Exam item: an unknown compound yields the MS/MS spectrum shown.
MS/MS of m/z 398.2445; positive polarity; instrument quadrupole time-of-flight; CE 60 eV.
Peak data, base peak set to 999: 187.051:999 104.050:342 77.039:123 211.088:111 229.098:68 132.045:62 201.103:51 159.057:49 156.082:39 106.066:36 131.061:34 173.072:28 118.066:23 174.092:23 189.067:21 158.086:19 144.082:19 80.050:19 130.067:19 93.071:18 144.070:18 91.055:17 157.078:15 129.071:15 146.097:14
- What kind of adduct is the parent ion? [M+H]+
- Which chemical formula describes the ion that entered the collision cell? C23H32N3O3+
- Fragmentation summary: 187.051 C10H7N2O2+, 104.050 C7H6N+, 77.039 C6H5+
- Deduce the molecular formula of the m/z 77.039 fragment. C6H5+
- Are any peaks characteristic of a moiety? 77.039 = phenyl
- Suggest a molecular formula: C23H31N3O3
- Total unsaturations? 10
- Contained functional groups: amide; benzene ring; pyrazole
- Top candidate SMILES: CCCOc1cn(-c2ccccc2)nc1C(=O)NC1CCC2(CCOCC2)CC1
